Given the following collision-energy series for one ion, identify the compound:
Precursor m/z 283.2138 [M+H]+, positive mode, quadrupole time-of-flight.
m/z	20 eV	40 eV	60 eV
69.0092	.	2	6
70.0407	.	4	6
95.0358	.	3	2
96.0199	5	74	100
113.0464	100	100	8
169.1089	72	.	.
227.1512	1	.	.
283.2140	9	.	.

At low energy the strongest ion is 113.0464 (C3H5N4O+), but at high energy 96.0199 (C3H2N3O+) outgrows it.
Fragmentation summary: 169.1089 C7H13N4O+, 113.0464 C3H5N4O+, 96.0199 C3H2N3O+
Neutral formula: C14H26N4O2
Predicted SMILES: CC(C)(C)n1cnc(C(=O)NC(C)(C)C(C)(C)CO)n1
What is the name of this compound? 1-tert-butyl-N-(4-hydroxy-2,3,3-trimethylbutan-2-yl)-1H-1,2,4-triazole-3-carboxamide
